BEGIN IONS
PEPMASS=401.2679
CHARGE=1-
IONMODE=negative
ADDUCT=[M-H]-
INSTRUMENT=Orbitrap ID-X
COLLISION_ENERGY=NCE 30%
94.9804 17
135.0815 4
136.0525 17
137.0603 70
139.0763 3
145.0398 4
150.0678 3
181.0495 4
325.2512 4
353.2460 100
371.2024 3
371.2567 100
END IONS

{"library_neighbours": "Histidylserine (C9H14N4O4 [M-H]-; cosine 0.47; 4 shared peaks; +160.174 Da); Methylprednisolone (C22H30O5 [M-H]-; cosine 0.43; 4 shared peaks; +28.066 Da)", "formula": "C25H38O4", "fragments": "371.2567 C24H35O3-; 353.2460 C24H33O2-; 325.2512 C23H33O-", "smiles": "CC1=CCC2(C)C(=O)C(O)=C(C(C)CO)C2CC=C(C)C(O)CCC(C)=CCC1", "name": "Terpestacin", "main_family": "Apiosporaceae"}
